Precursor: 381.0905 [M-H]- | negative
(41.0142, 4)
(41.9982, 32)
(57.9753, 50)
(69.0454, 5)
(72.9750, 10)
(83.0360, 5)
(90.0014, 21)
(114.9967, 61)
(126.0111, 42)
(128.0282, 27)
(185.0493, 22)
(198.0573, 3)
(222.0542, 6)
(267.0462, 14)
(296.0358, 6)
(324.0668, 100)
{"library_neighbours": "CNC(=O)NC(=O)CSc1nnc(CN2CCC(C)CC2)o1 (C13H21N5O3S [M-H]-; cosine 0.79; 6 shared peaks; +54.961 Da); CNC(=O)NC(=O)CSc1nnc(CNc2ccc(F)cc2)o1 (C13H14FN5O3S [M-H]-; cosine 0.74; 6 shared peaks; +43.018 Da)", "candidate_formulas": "C15H19ClN6O2S (-0.3 ppm), C10H23ClN2O11 (-3.3 ppm), C13H23F4O4PS (-3.4 ppm), C9H19F4N6O2PS (+3.6 ppm); 87 CHNOPSFCl formulas within 5 ppm", "formula": "C15H19ClN6O2S", "fragments": "126.0111 C6H5ClN-, 114.9967 C3H3N2OS-, 57.9753 CNS-", "diagnostic_ions": "41.9982 = cyanate", "smiles": "CCn1c(CNc2cccc(Cl)c2)nnc1SCC(=O)NC(=O)NC", "name": "N-[({5-[(3-chloroanilino)methyl]-4-ethyl-4H-1,2,4-triazol-3-yl}sulfanyl)acetyl]-N'-methylurea", "instrument": "Orbitrap ID-X, MSn scans merged into one pseudo-MS2", "collision_energy": "stepped or merged NCE 15/20/40/60"}
